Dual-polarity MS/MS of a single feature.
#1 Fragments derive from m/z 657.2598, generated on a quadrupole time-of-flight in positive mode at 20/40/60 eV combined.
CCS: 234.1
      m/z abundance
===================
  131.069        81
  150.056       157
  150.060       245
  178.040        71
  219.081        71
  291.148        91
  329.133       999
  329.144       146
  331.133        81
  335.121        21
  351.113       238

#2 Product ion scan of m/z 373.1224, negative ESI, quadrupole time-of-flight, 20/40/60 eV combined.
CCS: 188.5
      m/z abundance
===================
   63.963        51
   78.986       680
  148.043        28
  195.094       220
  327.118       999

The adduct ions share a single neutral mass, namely 328.1263 from 657.2598 as [2M+H]+; 328.1242 from 373.1224 as [M+HCOO]-.
formula: C15H21FN2O3S
fragments: from the [2M+H]+ precursor, 329.133 C15H22FN2O3S+, 150.060 C5H12NO2S+
smiles: Cc1ccc(C(C)NC(=O)N2CCC(S(C)(=O)=O)C2)cc1F
